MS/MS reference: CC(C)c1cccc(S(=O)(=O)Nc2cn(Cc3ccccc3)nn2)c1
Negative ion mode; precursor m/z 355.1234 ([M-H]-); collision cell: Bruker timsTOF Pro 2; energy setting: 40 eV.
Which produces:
183.048 (100%) C9H11O2S-; 135.081 (7%); 119.086 (32%) C9H11-; 63.962 (4%) O2S-
CCS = 199.5
